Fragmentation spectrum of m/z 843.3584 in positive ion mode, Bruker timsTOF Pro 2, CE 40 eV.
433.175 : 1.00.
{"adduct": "[2M+Na]+", "formula": "C23H26N2O5", "rdbe": "12"}
